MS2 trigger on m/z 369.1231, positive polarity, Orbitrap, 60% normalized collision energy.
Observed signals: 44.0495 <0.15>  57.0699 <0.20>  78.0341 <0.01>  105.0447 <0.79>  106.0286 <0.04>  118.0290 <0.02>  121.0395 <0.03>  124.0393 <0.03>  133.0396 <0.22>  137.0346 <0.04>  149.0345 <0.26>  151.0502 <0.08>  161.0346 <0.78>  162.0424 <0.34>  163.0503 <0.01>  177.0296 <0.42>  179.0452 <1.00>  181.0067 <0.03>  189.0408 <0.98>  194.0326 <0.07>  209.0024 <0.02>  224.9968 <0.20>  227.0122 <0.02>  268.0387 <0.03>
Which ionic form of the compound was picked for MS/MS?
[M+H]+
Exact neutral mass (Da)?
368.1154
Can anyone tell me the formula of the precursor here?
C15H21N4O5S+
Product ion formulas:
224.9968 C8H5N2O4S+; 162.0424 C8H6N2O2+; 161.0346 C8H5N2O2+; 133.0396 C7H5N2O+; 57.0699 C4H9+
Q: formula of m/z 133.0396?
C7H5N2O+
What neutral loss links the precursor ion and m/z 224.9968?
C7H16N2O
Which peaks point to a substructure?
57.0699 = butyl cation
What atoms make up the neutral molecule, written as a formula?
C15H20N4O5S
Ring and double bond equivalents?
8
What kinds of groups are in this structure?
amide, sulfonamide, benzene ring
Name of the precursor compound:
N-tert-butyl-2-(2,3-dioxo-1,2,3,4-tetrahydroquinoxaline-6-sulfonamido)propanamide
Top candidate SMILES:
CC(NS(=O)(=O)c1ccc2[nH]c(=O)c(=O)[nH]c2c1)C(=O)NC(C)(C)C
